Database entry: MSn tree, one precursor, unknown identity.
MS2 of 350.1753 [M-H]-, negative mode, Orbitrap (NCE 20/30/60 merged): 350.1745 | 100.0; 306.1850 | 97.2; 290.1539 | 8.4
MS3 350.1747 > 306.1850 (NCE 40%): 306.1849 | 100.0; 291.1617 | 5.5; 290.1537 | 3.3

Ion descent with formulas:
C22H24NO3- -(CO2)-> C21H24NO-
Elemental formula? C22H25NO3
Propose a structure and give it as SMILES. CC1(C)CCC(C)(C)c2cc(NC(=O)c3ccc(C(=O)O)cc3)ccc21
Common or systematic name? Tamibarotene
